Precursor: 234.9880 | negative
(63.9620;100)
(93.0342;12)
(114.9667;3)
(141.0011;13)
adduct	[M-H]-
formula	C8H6F2O4S
fragments	141.0011 C6H5O2S-, 93.0342 C6H5O-, 63.9620 O2S-
smiles	O=C(O)c1ccccc1S(=O)(=O)C(F)F
instrument	Orbitrap ID-X
collision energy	60% (normalized)
